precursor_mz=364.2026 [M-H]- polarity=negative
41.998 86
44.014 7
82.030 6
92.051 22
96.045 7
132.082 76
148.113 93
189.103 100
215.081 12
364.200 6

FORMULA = C22H27N3O2
FRAGMENTS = 189.103 C11H13N2O-, 148.113 C10H14N-, 132.082 C9H10N-, 92.051 C6H6N-, 41.998 CNO-
SMILES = CC(C)(C)c1ccc(NC(=O)NCC2CC(=O)N(c3ccccc3)C2)cc1
INSTRUMENT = Orbitrap ID-X, MSn scans merged into one pseudo-MS2
COLLISION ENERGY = merged NCE 15/20/40/60
